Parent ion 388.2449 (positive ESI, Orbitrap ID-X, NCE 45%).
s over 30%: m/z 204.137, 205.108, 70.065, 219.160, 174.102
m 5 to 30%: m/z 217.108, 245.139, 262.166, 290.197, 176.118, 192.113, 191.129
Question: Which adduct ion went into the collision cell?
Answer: [M+H]+
Question: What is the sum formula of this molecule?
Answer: C19H29N7O2
Question: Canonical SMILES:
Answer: CCc1noc(CN(C)C(=O)c2nc(C)c(C)c(N3CCC(N(C)C)C3)n2)n1
